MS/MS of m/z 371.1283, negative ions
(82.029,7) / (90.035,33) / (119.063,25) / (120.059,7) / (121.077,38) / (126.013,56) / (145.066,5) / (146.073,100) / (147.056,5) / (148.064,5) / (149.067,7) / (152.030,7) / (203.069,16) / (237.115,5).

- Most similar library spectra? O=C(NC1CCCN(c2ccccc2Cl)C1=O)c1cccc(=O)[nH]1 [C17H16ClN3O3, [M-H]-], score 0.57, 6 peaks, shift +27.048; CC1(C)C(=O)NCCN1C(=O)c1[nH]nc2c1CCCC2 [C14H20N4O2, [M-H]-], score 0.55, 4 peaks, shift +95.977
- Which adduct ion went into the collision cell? [M-H]-
- Formula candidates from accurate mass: C19H21ClN4O2 (+0.7 ppm), C22H22F2OS (-1.0 ppm), C16H25ClN4O2S (-8.3 ppm); 102 CHNOPSFCl formulas within 10 ppm
- Molecular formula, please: C19H21ClN4O2
- Identify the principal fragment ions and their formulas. 146.073 C8H8N3-, 126.013 C6H5ClN-, 121.077 C7H9N2-, 90.035 C6H4N-, 82.029 C4H4NO-
- Compound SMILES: O=C(NC1CCCN(c2ccccc2Cl)C1=O)c1[nH]nc2c1CCCC2
- Instrument: Bruker timsTOF Pro 2
- Which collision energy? 60 eV
- Collision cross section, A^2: 203.1
